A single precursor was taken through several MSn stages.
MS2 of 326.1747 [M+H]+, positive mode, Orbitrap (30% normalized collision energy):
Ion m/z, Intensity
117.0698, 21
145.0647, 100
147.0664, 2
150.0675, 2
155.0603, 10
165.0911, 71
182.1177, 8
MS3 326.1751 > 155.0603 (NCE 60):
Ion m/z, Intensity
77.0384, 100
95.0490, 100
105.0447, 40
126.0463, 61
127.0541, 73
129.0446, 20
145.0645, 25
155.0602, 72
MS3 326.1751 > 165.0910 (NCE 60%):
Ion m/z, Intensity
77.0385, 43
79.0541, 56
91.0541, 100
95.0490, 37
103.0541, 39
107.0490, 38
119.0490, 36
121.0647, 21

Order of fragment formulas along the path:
C20H24NO3+ -(C10H11NO)-> C10H13O2+
{"formula": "C20H23NO3", "smiles": "COc1ccc(CCNC(=O)C2CC2c2ccccc2)cc1OC"}
